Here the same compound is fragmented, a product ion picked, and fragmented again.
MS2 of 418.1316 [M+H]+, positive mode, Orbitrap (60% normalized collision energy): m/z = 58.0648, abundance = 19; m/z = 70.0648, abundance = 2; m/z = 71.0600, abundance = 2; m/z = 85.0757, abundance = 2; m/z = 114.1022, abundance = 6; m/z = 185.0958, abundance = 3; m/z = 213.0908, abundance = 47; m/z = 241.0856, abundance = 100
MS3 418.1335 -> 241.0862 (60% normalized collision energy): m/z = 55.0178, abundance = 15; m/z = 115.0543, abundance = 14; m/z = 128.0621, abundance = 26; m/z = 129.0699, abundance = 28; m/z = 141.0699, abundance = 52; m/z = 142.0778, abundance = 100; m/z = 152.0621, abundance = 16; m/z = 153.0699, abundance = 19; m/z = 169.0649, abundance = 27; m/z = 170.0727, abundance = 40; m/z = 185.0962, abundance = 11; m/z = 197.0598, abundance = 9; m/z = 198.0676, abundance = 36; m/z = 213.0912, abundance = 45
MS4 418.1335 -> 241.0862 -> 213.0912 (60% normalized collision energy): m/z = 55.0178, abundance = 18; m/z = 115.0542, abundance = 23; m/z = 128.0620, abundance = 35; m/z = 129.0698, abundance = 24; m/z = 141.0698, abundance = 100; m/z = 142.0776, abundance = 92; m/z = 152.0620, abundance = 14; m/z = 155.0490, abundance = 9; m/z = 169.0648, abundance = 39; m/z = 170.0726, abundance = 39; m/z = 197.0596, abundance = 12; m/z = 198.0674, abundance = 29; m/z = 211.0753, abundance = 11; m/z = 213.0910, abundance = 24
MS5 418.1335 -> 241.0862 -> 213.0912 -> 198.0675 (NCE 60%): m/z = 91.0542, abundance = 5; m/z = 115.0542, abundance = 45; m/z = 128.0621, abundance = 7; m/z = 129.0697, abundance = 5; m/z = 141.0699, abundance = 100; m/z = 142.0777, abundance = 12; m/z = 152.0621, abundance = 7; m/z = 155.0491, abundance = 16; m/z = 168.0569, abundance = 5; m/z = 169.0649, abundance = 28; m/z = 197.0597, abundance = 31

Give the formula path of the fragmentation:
C21H24NO6S+ -(C6H11NO3S)-> C15H13O3+ -(CO)-> C14H13O2+ -(CH3)-> C13H10O2+
1. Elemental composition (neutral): C21H23NO6S
2. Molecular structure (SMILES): Cc1coc2c1c(C)cc1oc(=O)c(CC(=O)NC3(C)CCS(=O)(=O)C3)c(C)c12
